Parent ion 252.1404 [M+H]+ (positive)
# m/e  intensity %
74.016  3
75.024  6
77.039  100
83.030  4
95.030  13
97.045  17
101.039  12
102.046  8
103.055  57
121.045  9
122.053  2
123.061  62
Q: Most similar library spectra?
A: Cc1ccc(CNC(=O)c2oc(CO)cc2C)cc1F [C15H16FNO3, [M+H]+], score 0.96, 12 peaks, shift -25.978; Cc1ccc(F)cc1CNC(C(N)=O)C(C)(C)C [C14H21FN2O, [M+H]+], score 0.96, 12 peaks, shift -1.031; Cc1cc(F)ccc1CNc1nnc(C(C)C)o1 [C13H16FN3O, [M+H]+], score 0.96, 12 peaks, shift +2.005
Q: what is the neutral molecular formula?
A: C14H18FNO2
Q: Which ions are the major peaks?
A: 123.061 C8H8F+; 103.055 C8H7+; 97.045 C6H6F+
Q: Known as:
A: 1-[(5-fluoro-2-methylphenyl)methyl]piperidine-2-carboxylic acid
Q: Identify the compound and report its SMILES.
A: Cc1ccc(F)cc1CN1CCCCC1C(=O)O
Q: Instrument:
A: Bruker timsTOF Pro 2
Q: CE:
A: 60 eV
